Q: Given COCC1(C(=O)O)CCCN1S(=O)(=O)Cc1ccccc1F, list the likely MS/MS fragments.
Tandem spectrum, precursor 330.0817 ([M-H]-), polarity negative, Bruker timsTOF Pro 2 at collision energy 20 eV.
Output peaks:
109.045 3
158.082 100
172.000 15
173.007 15
190.103 4
254.065 14
286.092 9
330.081 24
CCS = 178.5
